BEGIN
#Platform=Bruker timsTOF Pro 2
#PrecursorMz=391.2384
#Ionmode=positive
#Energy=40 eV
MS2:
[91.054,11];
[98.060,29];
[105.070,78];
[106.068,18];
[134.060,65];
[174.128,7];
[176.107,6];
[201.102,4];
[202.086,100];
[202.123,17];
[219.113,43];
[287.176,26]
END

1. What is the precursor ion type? [M+H]+
2. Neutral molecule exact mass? 390.2307
3. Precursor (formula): C25H31N2O2+
4. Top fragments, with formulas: 219.113 C12H15N2O2+; 202.086 C12H12NO2+; 134.060 C8H8NO+; 105.070 C8H9+; 98.060 C5H8NO+
5. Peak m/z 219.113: C12H15N2O2+
6. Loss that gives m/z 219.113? C13H16
7. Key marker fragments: 91.054 = benzyl/tropylium
8. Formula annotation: C25H30N2O2
9. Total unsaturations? 12
10. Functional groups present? amide, lactam, benzene ring
11. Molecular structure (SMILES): CC(c1ccccc1)N(C(=O)c1ccc(CN2CCCC2=O)cc1)C1CCCC1
